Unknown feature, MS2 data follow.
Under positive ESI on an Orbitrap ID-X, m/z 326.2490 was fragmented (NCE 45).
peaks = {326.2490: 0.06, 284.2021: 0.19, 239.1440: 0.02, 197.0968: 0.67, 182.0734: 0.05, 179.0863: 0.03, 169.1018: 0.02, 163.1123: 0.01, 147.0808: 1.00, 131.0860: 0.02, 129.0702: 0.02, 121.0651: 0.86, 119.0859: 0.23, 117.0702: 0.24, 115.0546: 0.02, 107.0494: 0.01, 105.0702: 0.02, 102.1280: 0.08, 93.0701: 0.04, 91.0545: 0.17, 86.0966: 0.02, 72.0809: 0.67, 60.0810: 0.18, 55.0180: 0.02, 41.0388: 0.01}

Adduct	[M+H]+
Neutral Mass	325.2406
Precursor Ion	C22H32NO+
Neutral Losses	C3H6 (propene) to 284.2021
Diagnostic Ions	91.0545 = benzyl/tropylium
Formula	C22H31NO
Rdbe	8
Class	Benzenoids > Benzene and substituted derivatives > Diphenylmethanes
Groups	phenol; tertiary amine; benzene ring
Smiles	Cc1ccc(O)c(C(CCN(C(C)C)C(C)C)c2ccccc2)c1
Name	tolterodine
